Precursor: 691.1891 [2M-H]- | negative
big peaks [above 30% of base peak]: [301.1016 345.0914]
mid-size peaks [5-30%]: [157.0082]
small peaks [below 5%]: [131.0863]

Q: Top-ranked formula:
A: C17H18N2O4S
Q: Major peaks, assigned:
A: 345.0914 C17H17N2O4S-, 301.1016 C16H17N2O2S-, 157.0082 C5H5N2O2S-
Q: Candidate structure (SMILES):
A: Cc1cccc(C2CN(S(=O)(=O)c3cccnc3)CC2C(=O)O)c1
Q: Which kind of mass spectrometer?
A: Bruker timsTOF Pro 2
Q: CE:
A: 40 eV
Q: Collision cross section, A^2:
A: 243.8
